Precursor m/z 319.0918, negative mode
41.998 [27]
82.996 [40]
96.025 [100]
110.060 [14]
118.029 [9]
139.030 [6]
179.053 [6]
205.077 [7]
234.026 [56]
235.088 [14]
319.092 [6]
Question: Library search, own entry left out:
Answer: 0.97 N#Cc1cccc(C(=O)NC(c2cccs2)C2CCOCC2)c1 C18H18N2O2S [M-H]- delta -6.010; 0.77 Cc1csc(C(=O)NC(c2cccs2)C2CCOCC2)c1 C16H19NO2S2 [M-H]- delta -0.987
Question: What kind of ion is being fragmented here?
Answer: [M-H]-
Question: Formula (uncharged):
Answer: C16H17FN2O2S
Question: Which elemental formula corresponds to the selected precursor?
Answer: C16H16FN2O2S-
Question: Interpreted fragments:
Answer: 179.053 C10H11OS-, 110.060 C6H8NO-, 96.025 C5H3FN-, 82.996 C4H3S-, 41.998 CNO-
Question: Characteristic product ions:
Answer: 41.998 = cyanate
Question: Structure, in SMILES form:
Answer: O=C(NC(c1cccs1)C1CCOCC1)c1cncc(F)c1
Question: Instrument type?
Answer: Orbitrap ID-X
Question: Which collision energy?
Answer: 45% (normalized)
